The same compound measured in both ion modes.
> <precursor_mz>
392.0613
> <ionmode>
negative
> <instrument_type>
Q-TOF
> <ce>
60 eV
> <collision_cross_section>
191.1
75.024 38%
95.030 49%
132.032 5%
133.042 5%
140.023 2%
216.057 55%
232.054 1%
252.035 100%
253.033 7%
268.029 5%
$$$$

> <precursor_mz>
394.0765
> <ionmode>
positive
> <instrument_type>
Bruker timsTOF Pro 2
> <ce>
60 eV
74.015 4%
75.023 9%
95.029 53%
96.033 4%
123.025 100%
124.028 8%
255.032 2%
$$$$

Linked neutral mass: 393.0686 from 392.0613 as [M-H]-, 393.0692 from 394.0765 as [M+H]+
So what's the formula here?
C21H13ClFN3O2
Fragment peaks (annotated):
from the [M-H]- precursor, 216.057 C14H6N3-, 95.030 C6H4F-, 75.024 C6H3-
Identify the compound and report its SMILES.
c1(F)ccc(C(=O)Nc2cc(Cl)ccc2-c2nc3ccccc3[nH]c2=O)cc1
